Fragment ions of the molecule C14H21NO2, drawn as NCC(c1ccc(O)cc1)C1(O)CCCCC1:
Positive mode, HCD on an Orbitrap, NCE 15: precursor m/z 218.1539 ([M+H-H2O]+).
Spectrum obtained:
Abundant | 201.128 [C14H17O+]	133.065 [C9H9O+]	107.049 [C7H7O+]
Less abundant | 218.154 [C14H20NO+]	159.081 [C11H11O+]	145.065 [C10H9O+]	81.070 [C6H9+]
Low abundance | 173.096 [C12H13O+]	121.065 [C8H9O+]	119.049 [C8H7O+]	112.112 [C7H14N+]	107.086 [C8H11+]	95.086 [C7H11+]	69.070 [C5H9+]
